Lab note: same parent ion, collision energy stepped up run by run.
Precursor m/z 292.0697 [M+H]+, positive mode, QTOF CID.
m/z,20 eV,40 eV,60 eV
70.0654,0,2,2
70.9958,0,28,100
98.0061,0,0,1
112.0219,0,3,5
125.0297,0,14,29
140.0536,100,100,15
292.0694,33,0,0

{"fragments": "140.0536 C7H10NS+, 125.0297 C6H7NS+", "formula": "C12H13N5S2", "smiles": "CCCc1nc(CSc2ncc(C#N)c(N)n2)cs1"}
